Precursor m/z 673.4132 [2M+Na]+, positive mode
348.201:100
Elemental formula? C15H27N5O3. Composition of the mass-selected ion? C30H54N10NaO6+. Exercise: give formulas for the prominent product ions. 348.201 C15H27N5NaO3+. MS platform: Bruker timsTOF Pro 2. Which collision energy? 40 eV. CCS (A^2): 243.4.
